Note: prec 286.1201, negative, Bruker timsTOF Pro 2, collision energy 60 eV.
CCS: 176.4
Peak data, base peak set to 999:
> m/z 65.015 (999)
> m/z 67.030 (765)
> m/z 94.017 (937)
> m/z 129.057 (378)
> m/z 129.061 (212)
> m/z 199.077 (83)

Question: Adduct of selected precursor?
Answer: [M-H]-
Question: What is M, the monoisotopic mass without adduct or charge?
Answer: 287.1270
Question: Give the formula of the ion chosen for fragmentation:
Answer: C15H16N3O3-
Question: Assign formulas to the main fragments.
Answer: 94.017 C4H2N2O-, 67.030 C3H3N2-, 65.015 C3HN2-
Question: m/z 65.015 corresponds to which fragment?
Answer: C3HN2-
Question: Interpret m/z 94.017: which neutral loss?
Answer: C11H14NO2
Question: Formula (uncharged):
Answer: C15H17N3O3
Question: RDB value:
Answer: 9
Question: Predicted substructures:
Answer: ester, amide, methoxy, benzene ring, pyrazole
Question: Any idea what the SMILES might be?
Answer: COC(=O)C(C)Cc1ccc(NC(=O)c2cc[nH]n2)cc1
